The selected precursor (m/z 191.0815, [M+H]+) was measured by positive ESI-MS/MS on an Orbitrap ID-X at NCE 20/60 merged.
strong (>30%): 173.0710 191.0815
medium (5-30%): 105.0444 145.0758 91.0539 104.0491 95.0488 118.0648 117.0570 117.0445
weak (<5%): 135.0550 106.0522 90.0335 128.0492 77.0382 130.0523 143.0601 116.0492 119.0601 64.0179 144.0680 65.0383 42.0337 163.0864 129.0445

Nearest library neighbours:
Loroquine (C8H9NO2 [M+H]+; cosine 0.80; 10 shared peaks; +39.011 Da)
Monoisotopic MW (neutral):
190.0742
Assigned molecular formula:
C10H10N2O2
Which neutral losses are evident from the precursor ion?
H2O (water) to 173.0710; CH2O2 (formic acid (or H2O + CO)) to 145.0758
Which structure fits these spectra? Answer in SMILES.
Cc1cc(C)n2ccc(C(=O)O)c2n1
